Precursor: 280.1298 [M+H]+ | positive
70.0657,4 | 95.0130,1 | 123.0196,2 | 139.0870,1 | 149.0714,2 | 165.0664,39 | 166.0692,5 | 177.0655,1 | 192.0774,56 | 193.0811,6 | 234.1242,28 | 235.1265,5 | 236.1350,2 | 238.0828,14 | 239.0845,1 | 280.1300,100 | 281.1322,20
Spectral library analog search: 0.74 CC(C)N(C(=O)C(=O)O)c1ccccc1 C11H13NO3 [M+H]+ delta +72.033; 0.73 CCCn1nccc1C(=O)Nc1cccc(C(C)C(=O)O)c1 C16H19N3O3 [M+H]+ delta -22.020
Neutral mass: 279.1219
Formula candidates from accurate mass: C13H17N3O4 (+2.2 ppm), C11H19F2N3OS (+3.0 ppm), C11H22NO5P (-3.7 ppm), C14H18FN3S (+7.1 ppm); 18 CHNOPSFCl formulas within 10 ppm
Top-ranked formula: C13H17N3O4
Can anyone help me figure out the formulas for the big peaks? 238.0828 C10H12N3O4+, 234.1242 C12H16N3O2+, 192.0774 C9H10N3O2+, 165.0664 C8H9N2O2+, 70.0657 C4H8N+
What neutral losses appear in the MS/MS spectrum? C3H6 (propene) to 238.0828; CH2O2 (formic acid (or H2O + CO)) to 234.1242
Which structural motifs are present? carboxylic acid, amide, pyrrolidine
Structure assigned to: 1-(6-oxo-1-propyl-1,6-dihydropyridazine-3-carbonyl)pyrrolidine-2-carboxylic acid
SMILES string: CCCn1nc(C(=O)N2CCCC2C(=O)O)ccc1=O
Which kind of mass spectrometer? Bruker timsTOF Pro 2
Collision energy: 20 eV
CCS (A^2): 164.0
